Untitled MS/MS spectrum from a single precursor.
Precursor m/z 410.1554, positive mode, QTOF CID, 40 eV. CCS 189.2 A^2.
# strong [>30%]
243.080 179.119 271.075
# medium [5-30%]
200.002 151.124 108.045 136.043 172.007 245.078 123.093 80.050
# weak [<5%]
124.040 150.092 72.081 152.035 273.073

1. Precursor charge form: [M+H]+
2. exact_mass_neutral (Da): 409.1472
3. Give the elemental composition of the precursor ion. C19H25FN3O4S+
4. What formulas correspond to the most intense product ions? 271.075 C11H15N2O4S+; 243.080 C10H15N2O3S+; 200.002 C7H6NO4S+; 172.007 C6H6NO3S+; 136.043 C4H10NO2S+; 80.050 C5H6N+
5. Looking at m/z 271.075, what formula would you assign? C11H15N2O4S+
6. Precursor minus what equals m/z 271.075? C8H10FN
7. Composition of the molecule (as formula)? C19H24FN3O4S
8. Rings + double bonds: 9
9. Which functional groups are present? amide; sulfonamide; benzene ring; pyridine; aryl fluoride
10. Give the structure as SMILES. CCN(CC)S(=O)(=O)c1ccc(=O)n(CC(=O)NCCc2ccc(F)cc2)c1
11. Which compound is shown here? 2-[5-(diethylsulfamoyl)-2-oxo-1,2-dihydropyridin-1-yl]-N-[2-(4-fluorophenyl)ethyl]acetamide
